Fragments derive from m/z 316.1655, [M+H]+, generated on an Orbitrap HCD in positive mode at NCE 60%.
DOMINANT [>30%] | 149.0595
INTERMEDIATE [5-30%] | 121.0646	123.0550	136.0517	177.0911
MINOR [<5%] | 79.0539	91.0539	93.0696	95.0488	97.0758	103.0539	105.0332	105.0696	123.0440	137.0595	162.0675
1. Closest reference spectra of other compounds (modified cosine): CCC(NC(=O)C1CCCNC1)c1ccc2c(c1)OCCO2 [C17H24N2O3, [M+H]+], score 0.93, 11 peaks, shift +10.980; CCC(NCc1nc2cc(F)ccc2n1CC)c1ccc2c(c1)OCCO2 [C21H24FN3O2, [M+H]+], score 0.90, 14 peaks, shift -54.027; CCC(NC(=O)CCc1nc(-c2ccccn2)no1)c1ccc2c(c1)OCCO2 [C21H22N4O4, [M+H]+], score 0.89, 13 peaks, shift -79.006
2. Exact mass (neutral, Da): 315.1583
3. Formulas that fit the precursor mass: C17H21N3O3 (-0.2 ppm), C8H23FN7O3P (-0.6 ppm), C12H24F3N3OS (-3.2 ppm); 16 CHNOPSFCl formulas within 5 ppm
4. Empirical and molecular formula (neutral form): C17H21N3O3
5. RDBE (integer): 9
6. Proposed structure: CCC(NC(=O)c1cnn(C)c1C)c1ccc2c(c1)OCCO2
